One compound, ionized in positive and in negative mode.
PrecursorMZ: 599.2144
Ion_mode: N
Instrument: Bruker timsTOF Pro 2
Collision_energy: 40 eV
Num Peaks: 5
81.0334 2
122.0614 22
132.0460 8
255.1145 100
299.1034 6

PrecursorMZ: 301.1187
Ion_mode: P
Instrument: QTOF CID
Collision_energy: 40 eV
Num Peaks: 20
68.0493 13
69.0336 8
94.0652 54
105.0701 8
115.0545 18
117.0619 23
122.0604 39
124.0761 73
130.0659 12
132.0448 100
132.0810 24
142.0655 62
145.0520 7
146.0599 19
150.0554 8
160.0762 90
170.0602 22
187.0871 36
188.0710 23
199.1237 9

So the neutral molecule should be 300.1108 from 599.2144 as [2M-H]-, 300.1114 from 301.1187 as [M+H]+.
Question: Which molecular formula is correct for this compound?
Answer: C16H16N2O4
Question: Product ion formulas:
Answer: from the [2M-H]- precursor, 299.1034 C16H15N2O4-, 255.1145 C15H15N2O2-, 132.0460 C8H6NO-, 122.0614 C7H8NO-
Question: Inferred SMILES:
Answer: Cc1nc(C2CC2)oc1C(=O)Nc1cccc(CC(=O)O)c1
